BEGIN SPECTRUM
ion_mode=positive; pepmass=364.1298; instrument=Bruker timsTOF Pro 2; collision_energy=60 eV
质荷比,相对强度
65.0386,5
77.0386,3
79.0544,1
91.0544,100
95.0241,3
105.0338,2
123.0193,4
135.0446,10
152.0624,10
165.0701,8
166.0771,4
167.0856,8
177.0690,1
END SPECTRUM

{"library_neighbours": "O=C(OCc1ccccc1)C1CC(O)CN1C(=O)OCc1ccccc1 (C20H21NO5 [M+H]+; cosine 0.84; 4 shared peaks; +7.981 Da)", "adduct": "[M+H]+", "neutral_mass": "363.1219", "formula": "C20H17N3O4", "precursor_ion": "C20H18N3O4+", "fragments": "135.0446 C8H7O2+, 91.0544 C7H7+, 65.0386 C5H5+", "diagnostic_ions": "135.0446 = methylenedioxybenzyl or methoxybenzoyl; 91.0544 = benzyl/tropylium; 77.0386 = phenyl", "groups": "amide; benzene ring", "name": "N-[(1,3-dioxaindan-5-yl)methyl]-1-benzyl-6-oxo-1,6-dihydropyridazine-3-carboxamide", "smiles": "c1(CNC(=O)c2ccc(=O)n(Cc3ccccc3)n2)ccc2c(c1)OCO2"}
